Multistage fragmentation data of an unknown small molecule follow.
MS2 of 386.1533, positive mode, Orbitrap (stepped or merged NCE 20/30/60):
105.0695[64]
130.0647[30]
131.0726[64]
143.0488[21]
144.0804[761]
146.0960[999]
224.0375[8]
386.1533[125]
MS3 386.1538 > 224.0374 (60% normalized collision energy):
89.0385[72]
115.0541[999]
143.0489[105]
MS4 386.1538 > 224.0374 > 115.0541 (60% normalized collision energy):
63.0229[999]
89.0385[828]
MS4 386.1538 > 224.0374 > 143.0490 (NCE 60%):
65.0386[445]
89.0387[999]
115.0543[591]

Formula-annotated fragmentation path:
C20H24N3O3S+ -(C10H14N2)-> C10H10NO3S+ -(CH3NO3S)-> C9H7+
C20H24N3O3S+ -(C10H14N2)-> C10H10NO3S+ -(H3NO2S)-> C10H7O+
1. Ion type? [M+H]+
2. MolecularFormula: C20H23N3O3S
3. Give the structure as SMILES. CN1Cc2ccccc2C(NC(=O)c2cc3c(c(S(N)(=O)=O)c2)CCC3)C1
